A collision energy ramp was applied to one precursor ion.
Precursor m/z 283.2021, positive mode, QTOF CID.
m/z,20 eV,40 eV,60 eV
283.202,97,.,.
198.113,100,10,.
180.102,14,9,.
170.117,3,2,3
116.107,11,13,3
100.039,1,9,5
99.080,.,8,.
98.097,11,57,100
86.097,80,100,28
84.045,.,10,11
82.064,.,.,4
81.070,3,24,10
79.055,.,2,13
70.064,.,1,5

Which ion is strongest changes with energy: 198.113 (C10H16NO3+) at the low end, 98.097 (C6H12N+) at the high end.
Q: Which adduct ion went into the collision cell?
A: [M+H]+
Q: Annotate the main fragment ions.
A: 198.113 C10H16NO3+; 180.102 C10H14NO2+; 116.107 C6H14NO+; 98.097 C6H12N+; 86.097 C5H12N+; 84.045 C4H6NO+; 81.070 C6H9+; 79.055 C6H7+
Q: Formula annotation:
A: C15H26N2O3
Q: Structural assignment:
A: CC(C)CN1CC(C(=O)N2CCCC(O)C2C)CC1=O
